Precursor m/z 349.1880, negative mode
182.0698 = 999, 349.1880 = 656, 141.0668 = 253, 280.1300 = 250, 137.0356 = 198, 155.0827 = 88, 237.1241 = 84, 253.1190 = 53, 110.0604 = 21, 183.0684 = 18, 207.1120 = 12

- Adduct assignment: [M-H]-
- Top-ranked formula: C17H26N4O4
- Determine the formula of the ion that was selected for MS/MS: C17H25N4O4-
- Which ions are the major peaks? 280.1300 C13H18N3O4-, 237.1241 C12H17N2O3-, 155.0827 C7H11N2O2-, 141.0668 C6H9N2O2-
- Annotated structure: CC(C)c1noc(C(NC(=O)CN2CCCC2=O)C2CCOCC2)n1
- MS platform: Bruker timsTOF Pro 2
- Collision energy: 20/40/60 eV combined
- CCS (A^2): 191.2
